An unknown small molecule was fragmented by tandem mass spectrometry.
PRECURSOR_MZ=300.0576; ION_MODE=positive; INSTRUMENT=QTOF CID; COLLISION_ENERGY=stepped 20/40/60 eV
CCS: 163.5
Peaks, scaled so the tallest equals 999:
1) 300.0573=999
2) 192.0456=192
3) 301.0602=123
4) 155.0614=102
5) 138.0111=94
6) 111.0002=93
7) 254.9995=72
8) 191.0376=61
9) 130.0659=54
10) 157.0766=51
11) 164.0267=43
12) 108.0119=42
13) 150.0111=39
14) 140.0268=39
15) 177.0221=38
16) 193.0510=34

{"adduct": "[M+H]+", "neutral_losses": "C2H7N (dimethylamine or ethylamine) to 254.9995", "formula": "C12H14ClN3O2S", "rdbe": "7", "groups": "sulfonamide; benzene ring; pyrazole; aryl chloride", "smiles": "Cc1c(S(=O)(=O)N(C)C)cnn1-c1ccccc1Cl"}
